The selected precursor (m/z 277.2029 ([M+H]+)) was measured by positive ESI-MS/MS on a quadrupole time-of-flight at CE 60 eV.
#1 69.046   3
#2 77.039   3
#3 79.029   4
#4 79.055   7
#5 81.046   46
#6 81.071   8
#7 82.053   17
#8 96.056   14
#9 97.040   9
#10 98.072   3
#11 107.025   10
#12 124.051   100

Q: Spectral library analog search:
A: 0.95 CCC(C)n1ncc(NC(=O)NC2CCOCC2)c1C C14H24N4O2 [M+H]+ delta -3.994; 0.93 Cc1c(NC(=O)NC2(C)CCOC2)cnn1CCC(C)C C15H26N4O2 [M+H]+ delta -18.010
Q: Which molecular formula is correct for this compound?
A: C15H24N4O
Q: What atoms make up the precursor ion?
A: C15H25N4O+
Q: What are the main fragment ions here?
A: 124.051 C5H6N3O+, 107.025 C5H3N2O+, 96.056 C4H6N3+, 82.053 C4H6N2+, 81.046 C4H5N2+
Q: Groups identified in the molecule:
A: urea; pyrazole
Q: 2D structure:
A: CCC(C)n1ncc(NC(=O)NC2CC=CCC2)c1C
